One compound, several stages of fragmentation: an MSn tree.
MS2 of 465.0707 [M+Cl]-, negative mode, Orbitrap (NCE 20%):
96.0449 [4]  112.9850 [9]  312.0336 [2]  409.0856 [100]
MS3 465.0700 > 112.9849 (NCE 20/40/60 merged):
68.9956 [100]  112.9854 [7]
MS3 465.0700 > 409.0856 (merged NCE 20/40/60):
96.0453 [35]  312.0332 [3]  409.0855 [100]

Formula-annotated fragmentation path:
C21H17Cl2F2N4O2- -(ClFH2)-> C21H15ClFN4O2-
What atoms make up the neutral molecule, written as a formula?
C21H17ClF2N4O2
Translate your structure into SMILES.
C=CC(=O)N1CCN(c2ncnc3c(F)c(-c4c(O)cccc4F)c(Cl)cc23)CC1
